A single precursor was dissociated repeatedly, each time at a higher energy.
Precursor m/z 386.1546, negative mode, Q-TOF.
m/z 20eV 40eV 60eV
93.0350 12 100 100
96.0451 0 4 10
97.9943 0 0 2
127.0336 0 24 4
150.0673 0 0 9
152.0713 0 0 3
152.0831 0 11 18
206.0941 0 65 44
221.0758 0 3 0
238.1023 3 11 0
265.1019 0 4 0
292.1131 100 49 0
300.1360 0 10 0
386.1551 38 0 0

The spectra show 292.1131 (C14H18N3O2S-) as the strongest signal at low energy, with 93.0350 (C6H5O-) taking its place at high energy.
Q: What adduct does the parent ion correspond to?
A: [M-H]-
Q: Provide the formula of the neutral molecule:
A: C20H25N3O3S
Q: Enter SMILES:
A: CCc1cnc(NC(=O)C2CCCN(C(=O)CCOc3ccccc3)C2)s1
Q: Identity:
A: N-(5-ethyl-1,3-thiazol-2-yl)-1-(3-phenoxypropanoyl)piperidine-3-carboxamide
